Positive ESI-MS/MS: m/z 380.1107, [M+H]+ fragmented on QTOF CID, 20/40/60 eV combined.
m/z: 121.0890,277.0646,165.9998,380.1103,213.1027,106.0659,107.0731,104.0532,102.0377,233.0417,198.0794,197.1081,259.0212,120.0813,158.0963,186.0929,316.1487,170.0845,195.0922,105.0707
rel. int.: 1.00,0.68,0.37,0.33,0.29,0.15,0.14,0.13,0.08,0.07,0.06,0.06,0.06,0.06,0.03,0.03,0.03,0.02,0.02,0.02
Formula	C17H21N3O3S2
Smiles	Cc1cccc(NC(=O)c2cc(S(=O)(=O)N3CCSCC3)c[nH]2)c1C
